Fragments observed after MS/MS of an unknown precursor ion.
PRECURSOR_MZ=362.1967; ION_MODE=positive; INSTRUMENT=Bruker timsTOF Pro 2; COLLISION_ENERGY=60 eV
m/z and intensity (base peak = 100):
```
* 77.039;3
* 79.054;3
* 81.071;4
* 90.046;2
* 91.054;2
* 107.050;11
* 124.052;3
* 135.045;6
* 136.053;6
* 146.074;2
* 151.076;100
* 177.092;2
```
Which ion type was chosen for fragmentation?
[M+H]+
Calc. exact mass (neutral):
361.1889
Formula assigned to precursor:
C20H28NO5+
Key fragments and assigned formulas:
151.076 C9H11O2+; 135.045 C8H7O2+; 107.050 C7H7O+
Formula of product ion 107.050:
C7H7O+
Precursor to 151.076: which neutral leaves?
C11H17NO3
Characteristic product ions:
77.039 = phenyl
Provide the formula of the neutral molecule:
C20H27NO5
How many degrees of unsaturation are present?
8
Detected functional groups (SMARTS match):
carboxylic acid; amide; methoxy; benzene ring; pyrrolidine
Structure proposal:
COc1ccc(C2(C(=O)N3CCC(C(=O)O)C3)CCCCC2)cc1OC
